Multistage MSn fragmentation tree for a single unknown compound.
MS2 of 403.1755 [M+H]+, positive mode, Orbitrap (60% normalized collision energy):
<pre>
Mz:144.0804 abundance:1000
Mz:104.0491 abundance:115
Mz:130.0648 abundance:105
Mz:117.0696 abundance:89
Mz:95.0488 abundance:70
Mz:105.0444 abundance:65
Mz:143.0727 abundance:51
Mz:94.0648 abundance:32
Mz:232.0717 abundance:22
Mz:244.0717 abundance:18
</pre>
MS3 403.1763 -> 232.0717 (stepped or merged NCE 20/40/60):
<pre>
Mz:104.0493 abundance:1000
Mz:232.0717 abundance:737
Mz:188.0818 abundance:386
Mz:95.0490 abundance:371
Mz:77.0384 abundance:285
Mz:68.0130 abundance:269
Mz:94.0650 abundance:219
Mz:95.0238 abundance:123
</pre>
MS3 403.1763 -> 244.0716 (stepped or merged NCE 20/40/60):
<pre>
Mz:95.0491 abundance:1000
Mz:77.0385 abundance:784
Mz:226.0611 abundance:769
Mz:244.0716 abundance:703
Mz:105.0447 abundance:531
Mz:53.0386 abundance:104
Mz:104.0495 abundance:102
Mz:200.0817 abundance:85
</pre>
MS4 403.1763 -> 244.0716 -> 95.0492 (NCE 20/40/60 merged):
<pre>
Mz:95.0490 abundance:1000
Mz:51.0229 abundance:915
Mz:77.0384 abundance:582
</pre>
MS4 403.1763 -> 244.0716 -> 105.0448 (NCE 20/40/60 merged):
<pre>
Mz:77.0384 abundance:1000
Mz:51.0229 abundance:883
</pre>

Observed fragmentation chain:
C23H23N4O3+ -(C12H13N)-> C11H10N3O3+
C23H23N4O3+ -(C11H13N)-> C12H10N3O3+
{"formula": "C23H22N4O3", "smiles": "c1ccc(-n2nc(C(=O)OCC)c(NCCc3c[nH]c4ccccc34)cc2=O)cc1"}
